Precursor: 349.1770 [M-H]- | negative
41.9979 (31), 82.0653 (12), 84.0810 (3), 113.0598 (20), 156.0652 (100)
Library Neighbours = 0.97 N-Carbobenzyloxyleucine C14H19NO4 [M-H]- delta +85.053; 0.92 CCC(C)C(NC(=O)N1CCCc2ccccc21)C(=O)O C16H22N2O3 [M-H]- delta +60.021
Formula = C18H26N2O5
Precursor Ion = C18H25N2O5-
Smiles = COc1cc2c(cc1OC)CN(C(=O)NC(CC(C)C)C(=O)O)CC2
Instrument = Orbitrap ID-X
Collision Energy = NCE 30
